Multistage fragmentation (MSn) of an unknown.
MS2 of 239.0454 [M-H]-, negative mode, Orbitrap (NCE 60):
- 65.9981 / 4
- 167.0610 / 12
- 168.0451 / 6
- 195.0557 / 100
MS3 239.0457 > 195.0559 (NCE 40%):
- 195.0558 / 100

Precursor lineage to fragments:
C13H7N2O3- -(CO2)-> C12H7N2O-
1. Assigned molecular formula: C13H8N2O3
2. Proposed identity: 1,4-DPCA
3. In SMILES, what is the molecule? O=C(O)c1c[nH]c2c(ccc3cccnc32)c1=O
